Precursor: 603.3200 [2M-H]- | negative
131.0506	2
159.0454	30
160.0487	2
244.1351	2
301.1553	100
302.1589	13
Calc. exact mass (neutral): 302.1630
Elemental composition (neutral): C17H22N2O3
Fragmentation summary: 301.1553 C17H21N2O3-, 159.0454 C10H7O2-
Best-matching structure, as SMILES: CNC(=O)C1CCN(C(=O)C2CCc3cccc(O)c32)CC1
Structure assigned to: 1-(7-hydroxy-2,3-dihydro-1H-indene-1-carbonyl)-N-methylpiperidine-4-carboxamide
Which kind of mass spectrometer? Bruker timsTOF Pro 2
CE: stepped 20/40/60 eV
CCS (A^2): 234.5
